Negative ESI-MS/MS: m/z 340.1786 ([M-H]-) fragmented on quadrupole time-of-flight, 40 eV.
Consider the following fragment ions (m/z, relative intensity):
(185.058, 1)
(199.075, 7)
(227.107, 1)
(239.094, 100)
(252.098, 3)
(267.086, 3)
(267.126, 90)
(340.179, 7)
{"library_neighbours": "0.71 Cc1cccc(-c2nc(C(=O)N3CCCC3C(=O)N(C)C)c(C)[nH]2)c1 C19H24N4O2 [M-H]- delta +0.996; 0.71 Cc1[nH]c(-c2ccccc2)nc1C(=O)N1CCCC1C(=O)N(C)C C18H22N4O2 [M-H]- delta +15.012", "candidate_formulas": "C12H29Cl2N7 (-0.8 ppm), C18H23N5O2 (+2.1 ppm), C18H31NOS2 (+3.4 ppm), C10H28ClN9S (-5.3 ppm), C15H24F5N3 (-9.3 ppm); 33 CHNOPSFCl formulas within 10 ppm", "formula": "C18H23N5O2", "fragments": "252.098 C14H12N4O-", "smiles": "c1(N2CCCC2C(=O)N(C)C)ccc(-c2nc(CC)cc(=O)[nH]2)cn1", "name": "1-[5-(4-ethyl-6-oxo-1,6-dihydropyrimidin-2-yl)pyridin-2-yl]-N,N-dimethylpyrrolidine-2-carboxamide"}
